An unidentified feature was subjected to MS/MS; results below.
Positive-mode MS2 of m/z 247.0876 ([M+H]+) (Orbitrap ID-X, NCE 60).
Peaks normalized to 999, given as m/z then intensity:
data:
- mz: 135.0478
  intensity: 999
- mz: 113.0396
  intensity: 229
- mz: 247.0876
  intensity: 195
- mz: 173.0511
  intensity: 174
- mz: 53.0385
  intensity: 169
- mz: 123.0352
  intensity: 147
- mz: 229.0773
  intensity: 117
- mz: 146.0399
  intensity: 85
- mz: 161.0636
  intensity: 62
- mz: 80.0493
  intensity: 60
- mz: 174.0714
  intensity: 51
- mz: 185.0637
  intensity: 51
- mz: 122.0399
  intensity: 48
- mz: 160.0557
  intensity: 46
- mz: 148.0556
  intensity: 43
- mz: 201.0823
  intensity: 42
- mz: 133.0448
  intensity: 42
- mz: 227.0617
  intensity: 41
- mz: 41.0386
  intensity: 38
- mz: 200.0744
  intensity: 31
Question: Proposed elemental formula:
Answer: C13H11FN2O2
Question: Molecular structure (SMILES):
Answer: c1ccc(-n2nc(C(=O)O)c3c2CCC3)cc1F
